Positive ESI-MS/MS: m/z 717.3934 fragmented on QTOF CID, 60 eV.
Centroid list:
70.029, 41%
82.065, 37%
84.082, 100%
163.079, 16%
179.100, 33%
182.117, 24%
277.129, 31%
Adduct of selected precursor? [2M+H]+
What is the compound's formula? C18H23FN6O
Assigned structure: O=C(c1cn(C2CCNCC2)nn1)N1CCN(c2ccc(F)cc2)CC1
Record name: 1-(4-fluorophenyl)-4-[1-(piperidin-4-yl)-1H-1,2,3-triazole-4-carbonyl]piperazine
